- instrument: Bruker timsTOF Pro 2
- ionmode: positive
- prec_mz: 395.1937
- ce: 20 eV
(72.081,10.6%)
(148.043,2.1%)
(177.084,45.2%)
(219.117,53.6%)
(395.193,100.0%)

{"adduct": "[M+H]+", "neutral_mass": "394.1850", "candidate_formulas": "C16H28F2N4O3S (+3.6 ppm), C12H27FN10S2 (+4.7 ppm), C13H26F4N4O5 (+6.3 ppm), C10H25F3N8O5 (-9.1 ppm); 90 CHNOPSFCl formulas within 10 ppm", "formula": "C16H28F2N4O3S", "precursor_ion": "C16H29F2N4O3S+", "fragments": "219.117 C9H19N2O2S+, 177.084 C7H11F2N2O+, 72.081 C4H10N+", "smiles": "O=C(NC1CCN(CC(F)F)C1)N1CCC(S(=O)(=O)N2CCCC2)CC1"}
